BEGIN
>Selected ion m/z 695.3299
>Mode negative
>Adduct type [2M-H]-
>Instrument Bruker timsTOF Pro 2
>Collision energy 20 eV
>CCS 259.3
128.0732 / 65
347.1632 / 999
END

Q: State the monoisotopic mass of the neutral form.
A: 348.1685
Q: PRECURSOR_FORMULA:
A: C36H47N4O10-
Q: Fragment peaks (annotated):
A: 347.1632 C18H23N2O5-; 128.0732 C6H10NO2-
Q: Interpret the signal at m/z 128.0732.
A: C6H10NO2-
Q: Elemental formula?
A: C18H24N2O5
Q: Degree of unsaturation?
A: 8
Q: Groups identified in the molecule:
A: carboxylic acid; amide; methoxy; benzene ring; piperidine
Q: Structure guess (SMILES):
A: COc1ccccc1CC(=O)N(C)CC(=O)N1CCC(C(=O)O)CC1
